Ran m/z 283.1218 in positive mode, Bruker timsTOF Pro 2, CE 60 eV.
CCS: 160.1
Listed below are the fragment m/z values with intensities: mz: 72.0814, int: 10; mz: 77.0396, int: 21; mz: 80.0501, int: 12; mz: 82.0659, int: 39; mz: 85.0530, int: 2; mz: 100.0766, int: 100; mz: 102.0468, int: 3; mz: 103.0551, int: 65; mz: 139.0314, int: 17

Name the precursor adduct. [M+H]+. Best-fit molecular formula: C14H19ClN2O2. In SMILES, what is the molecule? CC1OCCNC1C(=O)NCCc1ccccc1Cl. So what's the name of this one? (2R,3S)-N-[2-(2-chlorophenyl)ethyl]-2-methylmorpholine-3-carboxamide.
